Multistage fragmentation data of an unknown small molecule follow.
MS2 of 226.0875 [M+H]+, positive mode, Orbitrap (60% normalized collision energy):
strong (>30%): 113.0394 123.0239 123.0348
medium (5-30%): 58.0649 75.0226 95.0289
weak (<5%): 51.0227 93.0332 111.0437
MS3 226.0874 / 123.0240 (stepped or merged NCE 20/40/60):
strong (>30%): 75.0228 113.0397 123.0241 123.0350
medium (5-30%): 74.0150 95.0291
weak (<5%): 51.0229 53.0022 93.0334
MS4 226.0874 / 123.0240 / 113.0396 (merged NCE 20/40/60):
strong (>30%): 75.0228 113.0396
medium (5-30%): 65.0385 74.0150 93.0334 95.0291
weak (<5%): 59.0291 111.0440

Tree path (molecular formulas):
C11H13FNO3+, minus C4H9NO2 gives C7H4FO+
formula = C11H12FNO3
smiles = CC(C)(NC(=O)c1ccc(F)cc1)C(=O)O
